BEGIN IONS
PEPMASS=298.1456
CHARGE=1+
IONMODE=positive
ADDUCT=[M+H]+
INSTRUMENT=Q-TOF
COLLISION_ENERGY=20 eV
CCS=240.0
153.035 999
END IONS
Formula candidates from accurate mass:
C12H21F2NO5 (-1.5 ppm), C10H24ClN5OS (-2.3 ppm), C15H20FNO4 (+2.3 ppm); 25 CHNOPSFCl formulas within 10 ppm
Write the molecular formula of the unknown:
C15H20FNO4
Which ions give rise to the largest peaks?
153.035 C8H6FO2+
Output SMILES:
O=C(c1ccc(OC)cc1F)N(CC(=O)O)CC(C)(C)C
